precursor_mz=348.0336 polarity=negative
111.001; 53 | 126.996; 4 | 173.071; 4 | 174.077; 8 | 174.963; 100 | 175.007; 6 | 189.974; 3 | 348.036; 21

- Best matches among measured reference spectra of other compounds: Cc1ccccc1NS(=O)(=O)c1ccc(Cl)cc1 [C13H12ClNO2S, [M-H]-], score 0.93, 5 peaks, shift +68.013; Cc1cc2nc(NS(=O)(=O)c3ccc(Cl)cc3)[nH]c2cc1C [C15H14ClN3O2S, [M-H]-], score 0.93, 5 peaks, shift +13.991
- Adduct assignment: [M-H]-
- Candidate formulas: C14H12ClN5O2S (+2.4 ppm), C19H9ClFN3O (-2.7 ppm), C11H9F6NO5 (+6.8 ppm); 114 CHNOPSFCl formulas within 10 ppm
- Molecular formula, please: C14H12ClN5O2S
- Functional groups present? sulfonamide; benzene ring; pyrazole; aryl chloride
- Report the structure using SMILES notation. Cc1ccc(-n2nccc2NS(=O)(=O)c2cccc(Cl)c2)nn1
- Which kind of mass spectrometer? Bruker timsTOF Pro 2
- Which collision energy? 40 eV
- Collision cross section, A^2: 176.9
